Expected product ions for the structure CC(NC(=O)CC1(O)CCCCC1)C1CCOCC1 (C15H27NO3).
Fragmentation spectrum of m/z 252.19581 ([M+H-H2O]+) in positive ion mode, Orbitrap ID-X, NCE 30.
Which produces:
43.01798 43 C2H3O+
44.04959 38 C2H6N+
55.05437 81 C4H7+
58.06524 70 C3H8N+
67.05437 45 C5H7+
69.07000 165 C5H9+
71.04923 64 C4H7O+
81.07005 185 C6H9+
95.08578 999 C7H11+
97.10143 208 C7H13+
113.09645 793 C7H13O+
123.08079 62 C8H11O+
130.12311 500 C7H16NO+
140.10759 95 C8H14NO+
252.19734 117 C15H26NO2+
